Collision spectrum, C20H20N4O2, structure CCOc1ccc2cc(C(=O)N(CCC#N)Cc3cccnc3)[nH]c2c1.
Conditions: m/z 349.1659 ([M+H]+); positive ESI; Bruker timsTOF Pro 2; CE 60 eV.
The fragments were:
> 65.0391:6
> 80.0496:9
> 92.0502:63
> 93.0576:28
> 94.0655:17
> 103.0423:6
> 105.0343:100
> 121.0768:9
> 130.0291:4
> 131.0371:12
> 132.0453:91
> 133.0658:5
> 159.0324:10
> 160.0403:54
> 160.0769:12
> 188.0712:15
Collision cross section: 194.1
